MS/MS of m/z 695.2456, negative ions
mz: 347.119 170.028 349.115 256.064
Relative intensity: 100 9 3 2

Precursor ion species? [2M-H]-
What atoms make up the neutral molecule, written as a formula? C16H20N4O3S
How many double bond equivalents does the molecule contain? 9
What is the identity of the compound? N-[(2R,3R)-1-methyl-2-(1-methyl-1H-pyrazol-5-yl)-5-oxopyrrolidin-3-yl]-1-phenylmethanesulfonamide
Structure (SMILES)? CN1C(=O)CC(NS(=O)(=O)Cc2ccccc2)C1c1ccnn1C
Which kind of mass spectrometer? Bruker timsTOF Pro 2
Energy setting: 20/40/60 eV combined
Collision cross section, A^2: 242.8
